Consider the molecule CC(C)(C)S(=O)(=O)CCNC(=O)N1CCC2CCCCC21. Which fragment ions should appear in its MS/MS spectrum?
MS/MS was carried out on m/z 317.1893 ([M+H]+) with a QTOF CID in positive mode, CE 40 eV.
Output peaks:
peak_mz: 67.055,81.071,95.086,107.086,109.102,124.113,126.129,152.108,170.119
relative abundance: 3,5,4,7,52,6,5,100,23
ion: C5H7+,C6H9+,C7H11+,C8H11+,C8H13+,C8H14N+,C8H16N+,C9H14NO+,-
